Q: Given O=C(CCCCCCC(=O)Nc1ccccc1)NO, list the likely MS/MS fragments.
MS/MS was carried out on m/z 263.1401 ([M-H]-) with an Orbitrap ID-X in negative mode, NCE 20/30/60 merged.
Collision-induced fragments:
# +++, >30%
263.1390,92.0501,111.0810,41.9981
# ++, 5-30%
126.0919
# +, <5%
83.0497,96.0450,219.1495
